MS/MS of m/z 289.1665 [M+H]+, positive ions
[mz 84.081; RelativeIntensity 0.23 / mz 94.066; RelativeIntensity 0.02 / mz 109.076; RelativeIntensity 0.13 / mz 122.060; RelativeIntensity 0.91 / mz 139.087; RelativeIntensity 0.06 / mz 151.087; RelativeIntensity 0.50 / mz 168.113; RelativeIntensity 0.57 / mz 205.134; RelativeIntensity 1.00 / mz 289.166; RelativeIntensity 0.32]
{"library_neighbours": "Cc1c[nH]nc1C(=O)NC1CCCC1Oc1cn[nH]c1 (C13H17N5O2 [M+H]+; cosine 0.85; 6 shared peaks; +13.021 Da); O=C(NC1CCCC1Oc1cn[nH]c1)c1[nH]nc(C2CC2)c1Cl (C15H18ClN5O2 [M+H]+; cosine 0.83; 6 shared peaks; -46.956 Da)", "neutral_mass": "288.1586", "formula": "C15H20N4O2", "fragments": "205.134 C12H17N2O+; 168.113 C8H14N3O+; 151.087 C8H11N2O+; 122.060 C7H8NO+; 84.081 C5H10N+", "rdbe": "8", "name": "6-methyl-2-({[1-(5-methyl-1,2,4-oxadiazol-3-yl)cyclopentyl]amino}methyl)pyridin-3-ol", "smiles": "C1CCCC1(NCc1nc(C)ccc1O)c1noc(C)n1", "instrument": "Bruker timsTOF Pro 2", "collision_energy": "20 eV"}
